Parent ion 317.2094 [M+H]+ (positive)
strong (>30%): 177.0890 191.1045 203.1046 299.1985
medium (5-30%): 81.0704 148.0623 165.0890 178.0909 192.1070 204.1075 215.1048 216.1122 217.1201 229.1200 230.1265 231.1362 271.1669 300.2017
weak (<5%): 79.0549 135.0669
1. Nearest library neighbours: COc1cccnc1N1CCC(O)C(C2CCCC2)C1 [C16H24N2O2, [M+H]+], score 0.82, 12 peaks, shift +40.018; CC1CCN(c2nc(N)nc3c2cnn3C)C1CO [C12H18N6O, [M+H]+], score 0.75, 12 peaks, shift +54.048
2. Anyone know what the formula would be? C16H24N6O
3. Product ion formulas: 203.1046 C9H11N6+, 191.1045 C8H11N6+, 177.0890 C7H9N6+
4. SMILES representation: Cn1ncc2c(N)nc(N3CCC(O)C(C4CCCC4)C3)nc21
5. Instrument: Bruker timsTOF Pro 2
6. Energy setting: 40 eV
7. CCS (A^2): 179.1
